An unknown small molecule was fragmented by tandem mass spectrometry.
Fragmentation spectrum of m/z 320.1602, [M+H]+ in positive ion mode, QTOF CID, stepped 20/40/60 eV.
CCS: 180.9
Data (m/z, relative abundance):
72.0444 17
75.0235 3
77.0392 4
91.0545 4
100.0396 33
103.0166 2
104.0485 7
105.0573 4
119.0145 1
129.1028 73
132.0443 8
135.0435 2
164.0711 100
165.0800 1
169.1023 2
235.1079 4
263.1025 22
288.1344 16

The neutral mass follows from [M+H]+ as 320.1602 - 1.0073 = 319.1529 Da.
Even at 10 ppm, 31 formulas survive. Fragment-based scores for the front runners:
C16H21N3O4 -0.9 ppm, 97%
C10H22N7O3P +2.3 ppm, 97%
C9H18FN9O3 +3.9 ppm, 95%
C12H17N9O2 +7.5 ppm, 84%
Tied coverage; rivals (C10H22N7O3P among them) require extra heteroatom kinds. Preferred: C16H21N3O4, -0.9 ppm, RDBE 8.
Product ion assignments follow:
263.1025 C13H15N2O4+, loss of C3H7N
164.0711 C9H10NO2+, loss of C7H12N2O2
129.1028 C6H13N2O+, loss of C10H9NO3
100.0396 C4H6NO2+, loss of C12H16N2O2
72.0444 C3H6NO+, loss of C13H16N2O3
Possible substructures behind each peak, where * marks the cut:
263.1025 *C(=O)CN(C)C(=O)CNc1ccc(C(=O)OC)cc1
164.0711 *CNc1ccc(C(=O)OC)cc1
129.1028 *N(C)CC(=O)NC1CC1
100.0396 *C(=O)CN(C)C(*)=O
Structure: COC(=O)c1ccc(NCC(=O)N(C)CC(=O)NC2CC2)cc1 (C16H21N3O4).
